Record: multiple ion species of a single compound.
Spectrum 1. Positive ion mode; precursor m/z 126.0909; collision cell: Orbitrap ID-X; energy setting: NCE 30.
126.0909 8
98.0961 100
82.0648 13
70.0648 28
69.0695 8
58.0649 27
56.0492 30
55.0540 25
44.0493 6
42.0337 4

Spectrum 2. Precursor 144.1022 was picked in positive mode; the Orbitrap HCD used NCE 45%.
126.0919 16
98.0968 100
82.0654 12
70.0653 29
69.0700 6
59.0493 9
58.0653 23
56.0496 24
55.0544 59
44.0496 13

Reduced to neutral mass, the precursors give 143.0942 from 126.0909 as [M+H-H2O]+; 143.0949 from 144.1022 as [M+H]+.
1. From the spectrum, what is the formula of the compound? C7H13NO2
2. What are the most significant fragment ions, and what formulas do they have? from the [M+H]+ precursor, 98.0968 C6H12N+, 70.0653 C4H8N+, 58.0653 C3H8N+, 56.0496 C3H6N+, 55.0544 C4H7+
3. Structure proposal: CC1NCCCC1C(=O)O
4. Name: 2-Methylpiperidine-3-carboxylic acid
